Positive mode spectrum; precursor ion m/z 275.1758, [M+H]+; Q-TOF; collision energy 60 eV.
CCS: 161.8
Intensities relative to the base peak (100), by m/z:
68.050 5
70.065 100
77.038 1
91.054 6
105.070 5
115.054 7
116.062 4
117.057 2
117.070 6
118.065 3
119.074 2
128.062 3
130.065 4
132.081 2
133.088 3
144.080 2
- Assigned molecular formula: C16H22N2O2
- Substructure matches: amide; secondary amine; benzene ring; morpholine; pyrrolidine
- Please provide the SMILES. Cc1ccccc1C1CN(C(=O)C2CCCN2)CCO1
